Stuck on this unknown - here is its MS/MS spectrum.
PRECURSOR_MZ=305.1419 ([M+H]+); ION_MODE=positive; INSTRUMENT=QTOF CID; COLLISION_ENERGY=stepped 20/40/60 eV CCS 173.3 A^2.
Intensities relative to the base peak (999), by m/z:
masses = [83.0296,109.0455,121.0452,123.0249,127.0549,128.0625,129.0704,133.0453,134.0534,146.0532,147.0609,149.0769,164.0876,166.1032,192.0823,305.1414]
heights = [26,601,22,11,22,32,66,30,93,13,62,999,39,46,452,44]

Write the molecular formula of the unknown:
C15H17FN4O2
Enter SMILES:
Cc1nonc1CNC(=O)N1CCC(c2cccc(F)c2)C1
